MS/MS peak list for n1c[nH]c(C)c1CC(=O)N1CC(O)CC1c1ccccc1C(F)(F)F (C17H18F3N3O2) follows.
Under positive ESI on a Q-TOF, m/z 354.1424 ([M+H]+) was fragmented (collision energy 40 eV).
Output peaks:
95.0611:999 123.0562:278 194.0778:110[C11H10F2N+] 174.0720:70 232.0946:67[C11H13F3NO+] 182.0928:44[C8H12N3O2+] 214.0838:42[C11H11F3N+] 192.0824:40[C11H11FNO+] 164.0828:38 147.0617:28 141.0667:21
